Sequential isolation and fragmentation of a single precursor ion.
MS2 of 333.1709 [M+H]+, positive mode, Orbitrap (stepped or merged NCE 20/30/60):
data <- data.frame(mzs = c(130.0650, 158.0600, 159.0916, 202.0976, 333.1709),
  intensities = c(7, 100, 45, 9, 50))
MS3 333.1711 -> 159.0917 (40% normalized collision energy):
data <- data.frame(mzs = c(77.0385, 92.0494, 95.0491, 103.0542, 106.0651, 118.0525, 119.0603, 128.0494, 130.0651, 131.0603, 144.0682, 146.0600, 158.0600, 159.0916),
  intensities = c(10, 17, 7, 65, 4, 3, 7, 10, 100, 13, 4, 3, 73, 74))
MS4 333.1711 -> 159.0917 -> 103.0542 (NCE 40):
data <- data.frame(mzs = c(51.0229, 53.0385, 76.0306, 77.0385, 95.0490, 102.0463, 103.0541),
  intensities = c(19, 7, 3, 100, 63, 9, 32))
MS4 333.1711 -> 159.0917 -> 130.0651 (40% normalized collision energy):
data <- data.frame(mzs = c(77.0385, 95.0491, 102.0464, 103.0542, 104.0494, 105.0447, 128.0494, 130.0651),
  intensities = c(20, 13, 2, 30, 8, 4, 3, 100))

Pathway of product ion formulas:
C20H21N4O+ -(C10H10N2O)-> C10H11N2+ -(C2H4N2)-> C8H7+
C20H21N4O+ -(C10H10N2O)-> C10H11N2+ -(CH3N)-> C9H8N+
{"formula": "C20H20N4O", "smiles": "Cn1cc(C(=O)NCCc2nc3ccccc3n2C)c2ccccc21"}
